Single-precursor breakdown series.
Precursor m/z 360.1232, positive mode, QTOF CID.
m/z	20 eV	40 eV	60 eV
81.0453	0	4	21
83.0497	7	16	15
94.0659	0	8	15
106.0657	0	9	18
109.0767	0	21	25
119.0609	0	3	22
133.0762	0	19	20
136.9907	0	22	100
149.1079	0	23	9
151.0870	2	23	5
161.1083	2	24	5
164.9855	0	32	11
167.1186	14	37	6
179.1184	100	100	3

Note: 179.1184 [C10H15N2O+] is the top peak at low CE, replaced by 136.9907 [C6H2ClN2+] once the energy is high.
Question: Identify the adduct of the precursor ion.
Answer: [M+H]+
Question: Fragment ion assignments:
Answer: 179.1184 C10H15N2O+; 167.1186 C9H15N2O+; 164.9855 C7H2ClN2O+; 151.0870 C8H11N2O+; 149.1079 C9H13N2+; 136.9907 C6H2ClN2+; 133.0762 C8H9N2+; 119.0609 C7H7N2+
Question: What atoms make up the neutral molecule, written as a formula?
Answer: C17H18ClN5O2
Question: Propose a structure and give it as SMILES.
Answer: CCn1cc(C2OCCC2CNC(=O)c2ncc(C#N)cc2Cl)cn1
